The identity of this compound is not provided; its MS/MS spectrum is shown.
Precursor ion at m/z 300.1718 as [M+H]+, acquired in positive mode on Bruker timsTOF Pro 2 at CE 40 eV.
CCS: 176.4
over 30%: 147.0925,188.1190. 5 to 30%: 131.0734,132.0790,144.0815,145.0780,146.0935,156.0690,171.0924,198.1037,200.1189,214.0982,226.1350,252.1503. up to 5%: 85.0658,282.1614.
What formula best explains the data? C17H21N3O2. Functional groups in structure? amide, benzene ring, pyrazole. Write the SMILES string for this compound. Cc1ccc(-n2nc(NC(=O)C3CCCOC3)cc2C)cc1. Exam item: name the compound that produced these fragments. N-[5-methyl-1-(4-methylphenyl)-1H-pyrazol-3-yl]oxane-3-carboxamide.
